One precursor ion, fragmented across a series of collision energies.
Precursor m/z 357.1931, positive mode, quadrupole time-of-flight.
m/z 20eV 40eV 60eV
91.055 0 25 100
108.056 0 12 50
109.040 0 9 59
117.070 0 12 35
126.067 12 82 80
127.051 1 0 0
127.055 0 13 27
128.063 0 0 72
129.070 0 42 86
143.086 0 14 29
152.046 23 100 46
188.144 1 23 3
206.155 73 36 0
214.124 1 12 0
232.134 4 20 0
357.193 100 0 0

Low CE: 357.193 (C19H25N4O3+) most intense. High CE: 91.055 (C7H7+) most intense.
adduct	[M+H]+
fragments	232.134 C14H18NO2+; 214.124 C14H16NO+; 206.155 C13H20NO+; 188.144 C13H18N+; 152.046 C6H6N3O2+; 143.086 C11H11+; 129.070 C10H9+; 128.063 C10H8+
formula	C19H24N4O3
smiles	COc1nccc(NC(=O)N2CCCC(CO)(Cc3ccccc3)C2)n1
